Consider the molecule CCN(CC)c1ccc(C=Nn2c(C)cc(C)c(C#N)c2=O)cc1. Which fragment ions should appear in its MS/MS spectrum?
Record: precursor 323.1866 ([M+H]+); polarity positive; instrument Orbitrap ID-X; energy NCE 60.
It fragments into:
strong (>30%): 175.1229 [C11H15N2+] 131.0602 [C8H7N2+] 105.0697 [C8H9+] 145.0759 [C9H9N2+] 159.0915 [C10H11N2+] 133.0884 [C9H11N+] 120.0806 [C8H10N+] 79.0541 [C6H7+]
medium (5-30%): 118.0650 [C8H8N+] 119.0728 [C8H9N+] 91.0541 [C7H7+] 147.0915 [C9H11N2+] 93.0697 173.1073 [C11H13N2+] 148.1119 [C10H14N+] 103.0541 [C8H7+] 119.0603 [C7H7N2+] 132.0806 [C9H10N+] 104.0493 [C7H6N+] 106.0650 [C7H8N+]
